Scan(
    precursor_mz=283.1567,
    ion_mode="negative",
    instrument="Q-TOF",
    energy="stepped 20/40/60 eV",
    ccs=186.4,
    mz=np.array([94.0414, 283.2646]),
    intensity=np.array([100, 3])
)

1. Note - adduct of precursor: [M-H]-
2. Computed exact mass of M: 284.1637
3. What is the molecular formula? C16H20N4O
4. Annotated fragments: 94.0414 C4H4N3-
5. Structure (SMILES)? CC(C)CC(NC(=O)Nc1cccnn1)c1ccccc1
